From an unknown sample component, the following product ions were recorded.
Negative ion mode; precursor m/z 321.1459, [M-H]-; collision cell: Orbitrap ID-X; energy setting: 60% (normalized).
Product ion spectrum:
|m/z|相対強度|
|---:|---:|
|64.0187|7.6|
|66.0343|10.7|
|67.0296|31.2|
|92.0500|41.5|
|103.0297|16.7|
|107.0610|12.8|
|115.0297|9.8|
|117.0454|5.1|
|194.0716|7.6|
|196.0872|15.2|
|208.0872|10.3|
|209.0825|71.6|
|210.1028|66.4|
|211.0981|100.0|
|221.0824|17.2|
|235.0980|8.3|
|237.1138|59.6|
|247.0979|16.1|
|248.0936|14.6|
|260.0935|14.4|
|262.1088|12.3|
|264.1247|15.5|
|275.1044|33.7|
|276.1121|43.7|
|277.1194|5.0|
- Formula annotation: C17H18N6O
- Putative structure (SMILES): OCCn1cc(Nc2nc(-c3cccnc3)nc3c2CCC3)cn1
